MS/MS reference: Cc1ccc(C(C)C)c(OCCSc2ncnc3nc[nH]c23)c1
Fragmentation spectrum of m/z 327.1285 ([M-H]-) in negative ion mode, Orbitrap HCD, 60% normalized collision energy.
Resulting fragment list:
strong (>30%): 151.0083 [C5H3N4S-] 149.0971 [C10H13O-]
medium (5-30%): 177.0241 [C7H5N4S-]
weak (<5%): 119.0363 [C5H3N4-]
